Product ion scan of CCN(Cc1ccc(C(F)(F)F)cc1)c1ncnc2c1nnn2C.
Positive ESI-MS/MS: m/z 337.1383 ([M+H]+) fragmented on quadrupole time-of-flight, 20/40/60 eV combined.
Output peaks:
81.0454 <3>
109.0452 <31>
119.0298 <4>
135.0669 <10>
139.0357 <3>
149.0825 <7>
159.0420 <100>
174.0529 <3>
309.1320 <10>
337.1390 <90>
CCS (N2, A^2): 176.9
